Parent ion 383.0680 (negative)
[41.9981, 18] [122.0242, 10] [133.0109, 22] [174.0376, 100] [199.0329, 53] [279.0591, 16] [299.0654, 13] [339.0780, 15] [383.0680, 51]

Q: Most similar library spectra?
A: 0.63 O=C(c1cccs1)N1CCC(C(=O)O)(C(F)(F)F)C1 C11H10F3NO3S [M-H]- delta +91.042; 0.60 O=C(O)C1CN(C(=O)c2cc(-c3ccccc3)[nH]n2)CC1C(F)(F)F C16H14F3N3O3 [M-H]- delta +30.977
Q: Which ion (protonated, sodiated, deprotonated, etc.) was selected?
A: [M-H]-
Q: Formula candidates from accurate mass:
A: C17H15F3N2O3S (-0.7 ppm), C14H19ClF6OS (+0.9 ppm), C15H15ClF2N6S (+4.5 ppm); 98 CHNOPSFCl formulas within 5 ppm
Q: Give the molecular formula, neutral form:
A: C17H15F3N2O3S
Q: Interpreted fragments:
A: 174.0376 C7H6F2NO2-, 133.0109 C5H3F2O2-, 41.9981 CNO-
Q: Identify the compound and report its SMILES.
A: Cc1nc(-c2ccccc2)c(C(=O)N2CC(C(=O)O)C(C(F)(F)F)C2)s1
Q: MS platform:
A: Orbitrap ID-X
Q: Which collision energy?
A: NCE 20%
